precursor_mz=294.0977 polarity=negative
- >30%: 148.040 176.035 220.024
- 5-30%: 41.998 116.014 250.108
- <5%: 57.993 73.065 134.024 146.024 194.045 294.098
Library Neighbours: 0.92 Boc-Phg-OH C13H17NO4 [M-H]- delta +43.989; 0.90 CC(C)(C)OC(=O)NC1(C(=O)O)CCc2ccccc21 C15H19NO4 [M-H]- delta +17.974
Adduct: [M-H]-
Neutral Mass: 295.1056
Formula: C14H17NO6
Precursor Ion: C14H16NO6-
Diagnostic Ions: 41.998 = cyanate
Smiles: c1cc(C(NC(=O)OC(C)(C)C)C(=O)O)cc2c1OCO2
Instrument: Orbitrap ID-X
Collision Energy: NCE 15
